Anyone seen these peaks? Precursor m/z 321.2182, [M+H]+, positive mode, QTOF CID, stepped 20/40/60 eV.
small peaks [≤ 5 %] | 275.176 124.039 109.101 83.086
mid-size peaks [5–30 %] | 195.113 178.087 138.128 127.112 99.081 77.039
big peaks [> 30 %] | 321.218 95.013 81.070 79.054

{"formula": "C18H28N2O3", "smiles": "O=C(c1ccoc1)N1CCC(NC2CC(OCC)C2(C)C)CC1", "name": "N-(3-ethoxy-2,2-dimethylcyclobutyl)-1-(furan-3-carbonyl)piperidin-4-amine"}
